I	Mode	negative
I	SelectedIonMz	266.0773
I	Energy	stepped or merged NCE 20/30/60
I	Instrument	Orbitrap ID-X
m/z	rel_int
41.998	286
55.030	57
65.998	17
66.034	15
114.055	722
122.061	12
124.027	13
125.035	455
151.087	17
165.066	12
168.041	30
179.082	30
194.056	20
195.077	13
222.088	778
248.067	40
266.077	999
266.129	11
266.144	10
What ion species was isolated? [M-H]-. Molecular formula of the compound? C11H13N3O5. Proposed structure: Cn1c(=O)[nH]cc(C(=O)N2CCCC2C(=O)O)c1=O.
